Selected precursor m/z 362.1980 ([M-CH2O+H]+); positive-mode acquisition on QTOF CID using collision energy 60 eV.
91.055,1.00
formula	C22H25N5O2
precursor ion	C21H24N5O+
fragments	91.055 C7H7+
rdbe	13
smiles	CC(=O)Nc1ccc(NC(=O)c2cc(C)nc3c2nc2n3CCCCC2)cc1C
